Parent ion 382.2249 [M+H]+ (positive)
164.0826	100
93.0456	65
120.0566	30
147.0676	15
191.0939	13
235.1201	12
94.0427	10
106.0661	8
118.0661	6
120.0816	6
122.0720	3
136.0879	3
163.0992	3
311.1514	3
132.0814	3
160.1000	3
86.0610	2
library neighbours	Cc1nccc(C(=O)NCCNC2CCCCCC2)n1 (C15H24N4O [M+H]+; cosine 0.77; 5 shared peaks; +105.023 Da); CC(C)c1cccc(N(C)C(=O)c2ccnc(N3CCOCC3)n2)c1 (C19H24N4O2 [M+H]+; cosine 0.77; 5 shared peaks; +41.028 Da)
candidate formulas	C21H27N5O2 (+3.0 ppm), C13H31N7O4S (+4.7 ppm), C14H32FN7S2 (+8.3 ppm); 35 CHNOPSFCl formulas within 10 ppm
formula	C21H27N5O2
precursor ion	C21H28N5O2+
fragments	235.1201 C11H15N4O2+; 191.0939 C9H11N4O+; 164.0826 C8H10N3O+; 147.0676 C7H7N4+; 120.0816 C8H10N+; 120.0566 C6H6N3+; 118.0661 C8H8N+; 106.0661 C7H8N+
rdbe	11
smiles	C1COCCN1c1nccc(C(=O)N2CCN(c3ccccc3)CC2CC)n1
instrument	Bruker timsTOF Pro 2
collision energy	60 eV
ccs	196.6
